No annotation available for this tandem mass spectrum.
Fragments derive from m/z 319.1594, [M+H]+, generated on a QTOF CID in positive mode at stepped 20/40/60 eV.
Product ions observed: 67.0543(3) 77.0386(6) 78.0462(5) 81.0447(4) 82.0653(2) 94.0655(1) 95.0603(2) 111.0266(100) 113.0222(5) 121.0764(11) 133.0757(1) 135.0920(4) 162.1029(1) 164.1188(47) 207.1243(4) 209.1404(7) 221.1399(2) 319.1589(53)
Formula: C16H22N4OS. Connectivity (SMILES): C1(c2ccn[nH]2)CCCN(CC(=O)NCc2ccc(C)s2)C1.
